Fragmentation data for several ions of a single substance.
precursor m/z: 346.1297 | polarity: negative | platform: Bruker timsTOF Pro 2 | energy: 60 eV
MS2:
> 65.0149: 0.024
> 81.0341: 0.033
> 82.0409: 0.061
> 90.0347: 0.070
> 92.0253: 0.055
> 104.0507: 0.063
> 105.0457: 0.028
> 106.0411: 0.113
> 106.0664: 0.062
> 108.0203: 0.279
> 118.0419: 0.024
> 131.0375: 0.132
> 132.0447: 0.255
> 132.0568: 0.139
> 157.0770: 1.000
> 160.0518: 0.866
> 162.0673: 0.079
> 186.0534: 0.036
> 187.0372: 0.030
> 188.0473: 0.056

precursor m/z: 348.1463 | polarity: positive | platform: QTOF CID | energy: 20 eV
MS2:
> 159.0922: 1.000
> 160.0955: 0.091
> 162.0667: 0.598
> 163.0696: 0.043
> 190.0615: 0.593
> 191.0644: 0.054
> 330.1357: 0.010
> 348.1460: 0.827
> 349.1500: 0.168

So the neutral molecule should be 347.1370 from 346.1297 as [M-H]-, 347.1390 from 348.1463 as [M+H]+.
Formula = C19H17N5O2
Fragments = from the [M-H]- precursor, 162.0673 C8H8N3O-, 160.0518 C8H6N3O-, 157.0770 C10H9N2-, 132.0568 C7H6N3-, 106.0411 C5H4N3-
Smiles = Cc1[nH]c2ccnn2c(=O)c1CC(=O)Nc1ccc(C)c2ncccc12
